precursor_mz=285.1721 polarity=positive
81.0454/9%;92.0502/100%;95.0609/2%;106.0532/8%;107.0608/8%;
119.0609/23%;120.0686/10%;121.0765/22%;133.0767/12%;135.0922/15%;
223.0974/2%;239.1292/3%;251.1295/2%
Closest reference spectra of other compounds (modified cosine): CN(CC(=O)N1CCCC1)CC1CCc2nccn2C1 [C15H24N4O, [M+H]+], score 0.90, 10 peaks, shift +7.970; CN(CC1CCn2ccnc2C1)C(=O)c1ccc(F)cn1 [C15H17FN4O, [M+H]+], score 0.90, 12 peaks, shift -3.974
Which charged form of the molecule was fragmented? [M+H]+
Empirical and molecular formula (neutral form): C16H20N4O
Parent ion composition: C16H21N4O+
Best-matching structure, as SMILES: Cc1cccnc1C(=O)N(C)CC1CCn2ccnc2C1
Instrument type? Bruker timsTOF Pro 2
Energy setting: 60 eV
